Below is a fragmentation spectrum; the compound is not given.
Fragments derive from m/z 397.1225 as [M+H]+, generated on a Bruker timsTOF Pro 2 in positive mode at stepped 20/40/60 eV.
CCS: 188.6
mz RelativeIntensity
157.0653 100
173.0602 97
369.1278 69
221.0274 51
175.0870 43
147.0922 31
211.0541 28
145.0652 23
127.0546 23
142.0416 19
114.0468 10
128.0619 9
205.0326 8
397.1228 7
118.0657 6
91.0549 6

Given [M+H]+, one obtains M = 397.1225 - 1.0073 = 396.1152 Da.
Tolerance 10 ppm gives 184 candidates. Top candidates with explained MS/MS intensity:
C14H20N8O2S2 +0.4 ppm, 100%
C16H15F3N6O3 -1.4 ppm, 100%
C19H14F2N6O2 +1.5 ppm, 100%
C21H20N2O4S +2.1 ppm, 100%
Fragment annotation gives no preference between C21H20N2O4S and C14H20N8O2S2; C21H20N2O4S is the formula (+2.1 ppm, RDBE 13).
Here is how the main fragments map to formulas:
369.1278 C20H21N2O3S+, loss of carbon monoxide (CO)
221.0274 C11H9O3S+, loss of C10H12N2O
175.0870 C10H11N2O+, loss of C11H10O3S
157.0653 C11H9O+, loss of C10H12N2O3S
147.0922 C9H11N2+, loss of C12H10O4S
Fragments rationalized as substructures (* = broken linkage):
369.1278 *NCCN(C(*)c1ccccc1)S(=O)(=O)c1ccc(OC)c2ccccc12
221.0274 *S(=O)(=O)c1ccc(OC)c2ccccc12
175.0870 *N1CCNC(=O)C1c1ccccc1
157.0653 *c1ccc(OC)c2ccccc12
What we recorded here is 4-[(4-methoxynaphthalen-1-yl)sulfonyl]-3-phenylpiperazin-2-one, with formula C21H20N2O4S and SMILES COc1ccc(S(=O)(=O)N2CCNC(=O)C2c2ccccc2)c2ccccc12.
